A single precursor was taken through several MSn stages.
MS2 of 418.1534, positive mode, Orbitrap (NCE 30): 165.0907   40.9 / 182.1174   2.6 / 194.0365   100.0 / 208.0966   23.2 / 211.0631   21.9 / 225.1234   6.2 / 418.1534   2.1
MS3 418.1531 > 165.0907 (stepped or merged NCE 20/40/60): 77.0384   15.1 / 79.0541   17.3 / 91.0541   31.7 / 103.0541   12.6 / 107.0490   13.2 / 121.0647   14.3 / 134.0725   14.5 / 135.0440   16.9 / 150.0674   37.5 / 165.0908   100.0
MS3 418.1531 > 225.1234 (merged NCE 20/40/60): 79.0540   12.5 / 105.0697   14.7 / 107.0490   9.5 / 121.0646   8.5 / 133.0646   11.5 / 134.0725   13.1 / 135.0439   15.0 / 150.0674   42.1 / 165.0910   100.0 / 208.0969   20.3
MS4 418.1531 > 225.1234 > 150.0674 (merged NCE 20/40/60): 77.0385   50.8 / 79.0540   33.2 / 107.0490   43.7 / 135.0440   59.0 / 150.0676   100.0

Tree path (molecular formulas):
C21H25ClN3O4+ -(C11H12ClN3O2)-> C10H13O2+
C21H25ClN3O4+ -(C10H8ClNO)-> C11H17N2O3+ -(C2H7N2O)-> C9H10O2+
Ion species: [M+H]+. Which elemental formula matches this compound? C21H24ClN3O4. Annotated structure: c1(Cl)ccc(N2CC(NC(=O)NCCc3ccc(OC)c(OC)c3)CC2=O)cc1.
